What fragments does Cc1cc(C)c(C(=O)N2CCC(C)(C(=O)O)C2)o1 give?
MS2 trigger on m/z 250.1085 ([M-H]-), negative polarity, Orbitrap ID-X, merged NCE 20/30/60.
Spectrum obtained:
(250.1076,100) C13H16NO4-
(206.1178,96) C12H16NO2-
(95.0497,18) C6H7O-
(41.9981,12) CNO-
(138.0555,9) C7H8NO2-
(93.0341,7) C6H5O-
(41.0029,6) C2HO-
(55.0185,3) C3H3O-
(69.0340,3) C4H5O-
